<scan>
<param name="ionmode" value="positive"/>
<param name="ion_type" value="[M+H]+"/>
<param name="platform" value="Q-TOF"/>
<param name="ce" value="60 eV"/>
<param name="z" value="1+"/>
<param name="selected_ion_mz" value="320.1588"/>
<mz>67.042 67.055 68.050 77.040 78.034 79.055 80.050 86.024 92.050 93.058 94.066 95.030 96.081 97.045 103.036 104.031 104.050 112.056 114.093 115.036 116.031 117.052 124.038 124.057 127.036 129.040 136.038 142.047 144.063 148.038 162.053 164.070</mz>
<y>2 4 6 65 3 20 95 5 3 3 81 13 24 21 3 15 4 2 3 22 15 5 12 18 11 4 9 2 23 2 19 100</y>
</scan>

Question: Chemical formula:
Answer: C14H20F3N3O2
Question: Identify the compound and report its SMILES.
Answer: O=C(NCC12CNCC1(C(F)(F)F)C2)N1CC(O)(C2CC2)C1
